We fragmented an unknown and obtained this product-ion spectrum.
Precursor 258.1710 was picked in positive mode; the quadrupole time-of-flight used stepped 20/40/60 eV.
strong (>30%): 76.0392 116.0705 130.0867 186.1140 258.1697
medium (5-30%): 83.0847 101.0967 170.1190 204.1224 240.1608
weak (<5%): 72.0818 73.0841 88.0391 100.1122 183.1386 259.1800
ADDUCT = [M+H]+
FORMULA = C13H23NO4
GROUPS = carboxylic acid; amide
SMILES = O=C(COCC1CC1)NC(C)(C)C(C)(C)C(=O)O
